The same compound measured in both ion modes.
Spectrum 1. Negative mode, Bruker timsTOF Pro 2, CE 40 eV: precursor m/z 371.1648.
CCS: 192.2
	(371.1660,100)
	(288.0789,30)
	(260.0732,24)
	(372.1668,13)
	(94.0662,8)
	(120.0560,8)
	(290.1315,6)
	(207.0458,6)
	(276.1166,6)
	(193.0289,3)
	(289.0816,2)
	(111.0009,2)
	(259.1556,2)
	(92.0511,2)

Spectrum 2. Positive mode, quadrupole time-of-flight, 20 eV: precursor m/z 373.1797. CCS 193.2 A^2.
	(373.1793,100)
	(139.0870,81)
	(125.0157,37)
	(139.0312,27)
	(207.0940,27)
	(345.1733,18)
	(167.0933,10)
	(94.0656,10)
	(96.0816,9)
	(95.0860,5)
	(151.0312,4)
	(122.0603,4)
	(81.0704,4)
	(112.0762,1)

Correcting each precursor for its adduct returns 372.1721 from 371.1648 as [M-H]-; 372.1724 from 373.1797 as [M+H]+.
Q: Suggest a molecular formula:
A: C20H25ClN4O
Q: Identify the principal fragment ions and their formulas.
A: from the [M-H]- precursor, 290.1315 C17H21ClNO-; 288.0789 C14H13ClN4O-; 276.1166 C16H19ClNO-; 120.0560 C6H6N3-
Q: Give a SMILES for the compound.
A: O=C(NC(c1cccc(Cl)c1)C1CCCCC1)C1CCc2[nH]nnc2C1
